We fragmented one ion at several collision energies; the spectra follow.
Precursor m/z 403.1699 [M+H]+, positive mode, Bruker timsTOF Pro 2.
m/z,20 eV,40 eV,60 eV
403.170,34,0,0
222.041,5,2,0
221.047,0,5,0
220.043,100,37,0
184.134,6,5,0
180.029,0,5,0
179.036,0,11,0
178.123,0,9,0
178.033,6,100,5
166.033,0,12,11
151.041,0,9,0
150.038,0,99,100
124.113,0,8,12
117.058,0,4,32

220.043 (C11H10NO2S+) is most intense at low collision energy but is overtaken by 150.038 (C8H8NS+) at high collision energy.
Top-ranked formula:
C21H26N2O4S
Structure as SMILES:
COC(=O)C1CC2CCCCC2N1C(=O)CCN1C(=O)CSc2ccccc21
